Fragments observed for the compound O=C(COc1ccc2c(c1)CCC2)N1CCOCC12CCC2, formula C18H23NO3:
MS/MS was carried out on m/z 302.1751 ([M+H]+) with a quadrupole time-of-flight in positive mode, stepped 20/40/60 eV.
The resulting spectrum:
85.052	0.21 C4H7NO+
91.054	0.24 C7H7+
98.060	0.04 C5H8NO+
99.068	0.03 C5H9NO+
115.055	0.20 C9H7+
117.070	0.24 C9H9+
119.086	0.13 C9H11+
126.092	0.03 C7H12NO+
128.107	0.03 C7H14NO+
133.065	0.04 C9H9O+
140.107	0.05 C8H14NO+
147.081	0.46 C10H11O+
172.113	0.03 C12H14N+
218.118	1.00 C13H16NO2+
236.128	0.06 C13H18NO3+
302.175	0.39 C18H24NO3+
CCS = 178.1
